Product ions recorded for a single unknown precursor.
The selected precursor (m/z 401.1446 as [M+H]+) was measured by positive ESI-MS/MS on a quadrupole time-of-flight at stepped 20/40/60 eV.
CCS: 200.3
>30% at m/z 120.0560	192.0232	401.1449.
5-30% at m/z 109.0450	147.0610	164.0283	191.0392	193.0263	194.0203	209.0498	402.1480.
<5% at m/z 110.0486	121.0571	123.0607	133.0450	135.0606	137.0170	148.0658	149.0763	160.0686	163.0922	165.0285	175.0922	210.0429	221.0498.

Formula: C20H21FN4O2S
Smiles: Cn1cc(-c2nc(C(=O)NCC3(c4cccc(F)c4)CCOCC3)cs2)cn1
